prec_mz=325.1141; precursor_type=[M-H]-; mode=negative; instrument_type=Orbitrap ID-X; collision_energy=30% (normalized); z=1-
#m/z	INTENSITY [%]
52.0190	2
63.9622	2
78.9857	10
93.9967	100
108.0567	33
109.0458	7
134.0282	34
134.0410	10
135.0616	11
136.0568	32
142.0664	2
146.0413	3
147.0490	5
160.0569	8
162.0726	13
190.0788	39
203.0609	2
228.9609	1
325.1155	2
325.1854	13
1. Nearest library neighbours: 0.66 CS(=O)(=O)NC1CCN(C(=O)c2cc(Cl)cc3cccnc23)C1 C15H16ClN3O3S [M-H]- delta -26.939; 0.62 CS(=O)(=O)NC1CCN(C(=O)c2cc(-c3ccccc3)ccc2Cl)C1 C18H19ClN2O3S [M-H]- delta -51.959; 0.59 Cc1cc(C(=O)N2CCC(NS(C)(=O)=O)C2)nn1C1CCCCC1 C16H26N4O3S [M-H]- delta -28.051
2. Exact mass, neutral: 326.1213
3. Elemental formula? C14H19FN4O2S
4. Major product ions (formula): 190.0788 C10H9FN3-; 134.0282 C4H8NO2S-; 109.0458 C7H6F-; 108.0567 C5H6N3-; 93.9967 CH4NO2S-; 78.9857 CH3O2S-
5. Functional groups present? sulfonamide, benzene ring, aryl fluoride
6. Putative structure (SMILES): CS(=O)(=O)NC(C)(C)c1cn(Cc2ccc(F)cc2C)nn1
